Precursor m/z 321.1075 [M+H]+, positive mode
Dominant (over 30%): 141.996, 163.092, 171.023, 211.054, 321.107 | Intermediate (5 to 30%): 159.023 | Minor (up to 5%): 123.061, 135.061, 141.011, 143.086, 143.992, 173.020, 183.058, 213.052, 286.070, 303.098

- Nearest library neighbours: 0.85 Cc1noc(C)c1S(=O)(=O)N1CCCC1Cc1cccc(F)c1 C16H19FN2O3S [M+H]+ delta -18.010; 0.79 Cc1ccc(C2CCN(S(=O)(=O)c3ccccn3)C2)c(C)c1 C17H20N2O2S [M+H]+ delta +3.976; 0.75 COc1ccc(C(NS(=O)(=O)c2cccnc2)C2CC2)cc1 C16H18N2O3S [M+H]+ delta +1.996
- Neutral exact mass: 320.0995
- Elemental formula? C16H17FN2O2S
- Annotated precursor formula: C16H18FN2O2S+
- Losses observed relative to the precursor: H2O (water) to 303.098
- Degree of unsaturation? 9
- What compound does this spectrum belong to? {4-[2-(4-fluoro-2-methylphenyl)pyrrolidine-1-carbonyl]-1,3-thiazol-2-yl}methanol
- Translate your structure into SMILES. Cc1cc(F)ccc1C1CCCN1C(=O)c1csc(CO)n1
- Instrument: Bruker timsTOF Pro 2
- Energy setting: 20 eV
- CCS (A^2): 170.8
